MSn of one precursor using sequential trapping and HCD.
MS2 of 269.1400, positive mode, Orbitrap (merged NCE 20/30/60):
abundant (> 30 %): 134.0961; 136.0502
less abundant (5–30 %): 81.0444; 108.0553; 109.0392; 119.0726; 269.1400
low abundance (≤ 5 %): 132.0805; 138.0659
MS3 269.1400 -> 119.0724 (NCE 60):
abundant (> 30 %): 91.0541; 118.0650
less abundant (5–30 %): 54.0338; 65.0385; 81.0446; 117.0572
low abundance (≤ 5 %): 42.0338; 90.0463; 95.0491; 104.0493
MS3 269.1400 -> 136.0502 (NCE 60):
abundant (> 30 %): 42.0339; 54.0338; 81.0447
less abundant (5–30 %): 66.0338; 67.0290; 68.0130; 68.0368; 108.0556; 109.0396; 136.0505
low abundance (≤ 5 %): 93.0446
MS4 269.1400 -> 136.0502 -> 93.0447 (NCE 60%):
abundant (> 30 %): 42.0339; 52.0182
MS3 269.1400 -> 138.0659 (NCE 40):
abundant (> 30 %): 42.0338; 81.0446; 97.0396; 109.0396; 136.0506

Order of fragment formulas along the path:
C15H17N4O+ -(C7H8N3O)-> C8H9N+
C15H17N4O+ -(C9H11N)-> C6H6N3O+ -(CHNO)-> C5H5N2+
C15H17N4O+ -(C9H9N)-> C6H8N3O+
Adduct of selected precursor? [M+H]+. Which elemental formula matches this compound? C15H16N4O. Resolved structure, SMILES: Cc1ccc2c(c1)CCN2C(=O)Nc1cnc(C)nc1.
